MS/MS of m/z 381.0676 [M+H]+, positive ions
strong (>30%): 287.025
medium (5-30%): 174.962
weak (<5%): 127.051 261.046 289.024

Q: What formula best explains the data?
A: C17H17ClN2O4S
Q: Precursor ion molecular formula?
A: C17H18ClN2O4S+
Q: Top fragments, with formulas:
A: 287.025 C11H12ClN2O3S+; 174.962 C6H4ClO2S+
Q: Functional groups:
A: sulfonamide; carbamate; benzene ring; piperazine; aryl chloride
Q: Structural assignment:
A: c1ccc(Cl)cc1S(=O)(=O)N1CCN(C(=O)Oc2ccccc2)CC1
Q: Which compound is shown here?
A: phenyl 4-(3-chlorobenzenesulfonyl)piperazine-1-carboxylate
Q: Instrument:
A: Bruker timsTOF Pro 2
Q: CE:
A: 20 eV
Q: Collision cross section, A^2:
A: 187.1
